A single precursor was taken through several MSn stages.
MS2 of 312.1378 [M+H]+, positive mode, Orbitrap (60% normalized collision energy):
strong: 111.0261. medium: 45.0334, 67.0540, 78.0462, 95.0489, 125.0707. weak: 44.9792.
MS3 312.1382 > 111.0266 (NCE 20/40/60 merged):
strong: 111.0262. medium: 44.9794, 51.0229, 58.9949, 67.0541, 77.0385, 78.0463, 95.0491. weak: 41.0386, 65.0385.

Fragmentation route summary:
C14H22N3O3S+ -(C8H15N3O3)-> C6H7S+
Which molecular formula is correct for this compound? C14H21N3O3S
Structure, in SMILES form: COCC(=O)N1CCN(C(=O)NCc2ccc(C)s2)CC1
